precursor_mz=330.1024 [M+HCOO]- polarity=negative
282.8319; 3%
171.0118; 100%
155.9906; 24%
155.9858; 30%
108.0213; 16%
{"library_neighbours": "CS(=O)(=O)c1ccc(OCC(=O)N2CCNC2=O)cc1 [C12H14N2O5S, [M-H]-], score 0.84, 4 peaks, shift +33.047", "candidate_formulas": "C13H19NO4S (+2.5 ppm), C10H18ClF2N3O2 (-4.8 ppm), C10H17F2NO6 (+6.3 ppm), C11H22ClFNO2P (-6.6 ppm); 25 CHNOPSFCl formulas within 10 ppm", "formula": "C13H19NO4S", "precursor_ion": "C14H20NO6S-", "smiles": "CCCC(=O)NCCOc1ccc(S(C)(=O)=O)cc1", "instrument": "Bruker timsTOF Pro 2", "collision_energy": "20/40/60 eV combined", "ccs": "179.9"}
